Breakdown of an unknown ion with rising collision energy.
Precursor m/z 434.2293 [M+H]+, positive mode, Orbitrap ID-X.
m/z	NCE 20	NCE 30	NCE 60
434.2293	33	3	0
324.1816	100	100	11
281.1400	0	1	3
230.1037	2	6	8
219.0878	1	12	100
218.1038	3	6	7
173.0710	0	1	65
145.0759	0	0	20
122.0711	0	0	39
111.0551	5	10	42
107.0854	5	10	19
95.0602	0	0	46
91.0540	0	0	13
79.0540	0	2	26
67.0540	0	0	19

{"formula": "C23H27N7O2", "smiles": "Cc1cnc(OCC23CCCC2CN(C(=O)c2ccc(-n4nc(C)cc4C)nn2)C3)nc1"}
